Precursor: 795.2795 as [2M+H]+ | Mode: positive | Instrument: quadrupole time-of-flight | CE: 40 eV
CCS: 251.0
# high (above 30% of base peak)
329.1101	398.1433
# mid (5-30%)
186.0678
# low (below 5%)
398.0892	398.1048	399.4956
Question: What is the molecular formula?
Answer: C20H17F2N5O2
Question: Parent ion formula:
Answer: C40H35F4N10O4+
Question: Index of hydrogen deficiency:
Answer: 14
Question: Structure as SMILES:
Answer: O=C(NC1CCN(c2c(F)cccc2F)C1=O)c1ccccc1Cn1cncn1
